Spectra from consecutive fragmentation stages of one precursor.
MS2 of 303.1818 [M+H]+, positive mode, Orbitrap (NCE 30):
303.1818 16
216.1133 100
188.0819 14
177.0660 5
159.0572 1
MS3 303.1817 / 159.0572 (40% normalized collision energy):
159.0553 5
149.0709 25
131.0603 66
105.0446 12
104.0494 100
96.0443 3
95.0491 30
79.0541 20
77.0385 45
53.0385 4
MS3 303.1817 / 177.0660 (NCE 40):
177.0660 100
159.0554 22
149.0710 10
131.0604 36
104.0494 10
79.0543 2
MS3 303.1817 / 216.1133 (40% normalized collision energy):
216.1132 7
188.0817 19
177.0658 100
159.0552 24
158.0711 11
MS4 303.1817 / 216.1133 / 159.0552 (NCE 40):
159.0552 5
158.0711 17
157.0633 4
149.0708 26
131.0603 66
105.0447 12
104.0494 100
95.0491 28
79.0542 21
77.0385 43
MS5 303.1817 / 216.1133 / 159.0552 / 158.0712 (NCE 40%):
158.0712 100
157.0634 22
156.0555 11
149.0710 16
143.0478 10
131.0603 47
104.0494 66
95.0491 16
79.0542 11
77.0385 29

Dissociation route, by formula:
C16H23N4O2+, minus C4H9NO gives C12H14N3O+, minus C3H7N gives C9H7N2O+
1. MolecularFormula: C16H22N4O2
2. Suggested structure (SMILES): O=C(NCCCN1CCOCC1)c1cn2ccc(C)cc2n1
